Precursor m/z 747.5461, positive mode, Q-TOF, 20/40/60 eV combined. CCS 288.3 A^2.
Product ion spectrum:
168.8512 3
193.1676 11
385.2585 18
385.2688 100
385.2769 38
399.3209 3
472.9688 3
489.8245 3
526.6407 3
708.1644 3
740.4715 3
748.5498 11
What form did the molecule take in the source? [2M+Na]+. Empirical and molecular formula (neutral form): C19H34N6O. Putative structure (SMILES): CC1CCCN(C(C)(C)CNC(=O)Nc2ncn(C3CCCCC3)n2)C1.
